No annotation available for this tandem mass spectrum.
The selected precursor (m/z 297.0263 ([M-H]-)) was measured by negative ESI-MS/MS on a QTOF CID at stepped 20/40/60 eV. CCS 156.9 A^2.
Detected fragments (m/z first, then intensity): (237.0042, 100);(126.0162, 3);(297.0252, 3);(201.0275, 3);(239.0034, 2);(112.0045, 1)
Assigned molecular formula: C10H10ClF3N2O3. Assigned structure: COC(=O)C(O)CNc1ncc(C(F)(F)F)cc1Cl.
